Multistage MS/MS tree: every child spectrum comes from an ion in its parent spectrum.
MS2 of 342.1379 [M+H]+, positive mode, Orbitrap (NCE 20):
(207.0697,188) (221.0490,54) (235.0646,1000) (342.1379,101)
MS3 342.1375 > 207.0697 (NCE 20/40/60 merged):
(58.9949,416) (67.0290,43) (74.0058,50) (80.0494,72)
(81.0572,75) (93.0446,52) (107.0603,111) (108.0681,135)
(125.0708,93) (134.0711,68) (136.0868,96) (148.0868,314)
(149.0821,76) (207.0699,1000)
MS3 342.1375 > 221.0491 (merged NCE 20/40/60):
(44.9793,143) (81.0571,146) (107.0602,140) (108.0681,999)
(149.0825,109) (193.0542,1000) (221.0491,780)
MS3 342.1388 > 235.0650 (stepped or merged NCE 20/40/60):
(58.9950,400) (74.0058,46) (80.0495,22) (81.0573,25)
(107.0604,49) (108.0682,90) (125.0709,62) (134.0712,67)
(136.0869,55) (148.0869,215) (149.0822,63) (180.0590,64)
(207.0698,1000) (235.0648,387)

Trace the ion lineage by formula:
C17H20N5OS+ -(C8H9NO)-> C9H11N4S+
C17H20N5OS+ -(C8H11N)-> C9H9N4OS+
C17H20N5OS+ -(C7H9N)-> C10H11N4OS+
Formula	C17H19N5OS
Name	2-[(5,7-dimethyl[1,2,4]triazolo[1,5-a]pyrimidin-2-yl)sulfanyl]-N-(4-methylphenyl)propanamide
Smiles	Cc1ccc(NC(=O)C(C)Sc2nc3nc(C)cc(C)n3n2)cc1
